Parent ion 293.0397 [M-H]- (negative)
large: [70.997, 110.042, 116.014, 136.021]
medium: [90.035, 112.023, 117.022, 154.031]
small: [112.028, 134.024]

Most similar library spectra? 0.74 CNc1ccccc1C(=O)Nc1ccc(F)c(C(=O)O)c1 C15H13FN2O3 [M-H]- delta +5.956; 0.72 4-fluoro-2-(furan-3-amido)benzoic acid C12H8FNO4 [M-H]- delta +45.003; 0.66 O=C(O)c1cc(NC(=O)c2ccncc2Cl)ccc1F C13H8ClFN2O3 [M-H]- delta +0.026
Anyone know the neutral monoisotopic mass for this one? 294.0474
Formula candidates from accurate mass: C13H11FN2O3S (-1.6 ppm), C8H11F5N2O2S (+2.8 ppm), C11H10F4N2OS (+6.7 ppm), C10H12ClF5O2 (+8.1 ppm); 63 CHNOPSFCl formulas within 10 ppm
Empirical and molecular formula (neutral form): C13H11FN2O3S
Can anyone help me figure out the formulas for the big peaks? 136.021 C7H3FNO-; 116.014 C7H2NO-; 110.042 C6H5FN-
Translate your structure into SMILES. Cc1nc(CC(=O)Nc2ccc(C(=O)O)c(F)c2)cs1
Compound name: 2-fluoro-4-[2-(2-methyl-1,3-thiazol-4-yl)acetamido]benzoic acid
Instrument: Bruker timsTOF Pro 2
CE: 40 eV
CCS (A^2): 166.7
